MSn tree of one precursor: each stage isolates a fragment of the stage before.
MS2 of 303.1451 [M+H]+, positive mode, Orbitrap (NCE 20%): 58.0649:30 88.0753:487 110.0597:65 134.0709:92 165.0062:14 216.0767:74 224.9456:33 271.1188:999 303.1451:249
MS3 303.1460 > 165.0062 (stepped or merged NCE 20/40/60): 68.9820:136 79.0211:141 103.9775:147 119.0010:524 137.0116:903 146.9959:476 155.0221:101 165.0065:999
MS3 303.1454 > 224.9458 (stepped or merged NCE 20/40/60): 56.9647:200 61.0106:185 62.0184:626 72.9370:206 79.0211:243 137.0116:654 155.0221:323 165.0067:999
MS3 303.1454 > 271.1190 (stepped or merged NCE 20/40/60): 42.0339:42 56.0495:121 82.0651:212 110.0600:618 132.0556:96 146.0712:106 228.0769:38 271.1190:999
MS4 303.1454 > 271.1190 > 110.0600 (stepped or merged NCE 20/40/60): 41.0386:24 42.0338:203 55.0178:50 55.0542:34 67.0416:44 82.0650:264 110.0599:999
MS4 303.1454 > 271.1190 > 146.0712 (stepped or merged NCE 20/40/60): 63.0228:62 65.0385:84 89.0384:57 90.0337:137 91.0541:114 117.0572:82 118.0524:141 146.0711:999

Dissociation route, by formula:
C15H19N4O3+ -(CH4O)-> C14H15N4O2+ -(C8H7N3O)-> C6H8NO+
C15H19N4O3+ -(CH4O)-> C14H15N4O2+ -(C6H7NO2)-> C8H8N3+
Formula	C15H18N4O3
Smiles	COCCN1CC(C(=O)Nc2ccc3[nH]ncc3c2)CC1=O
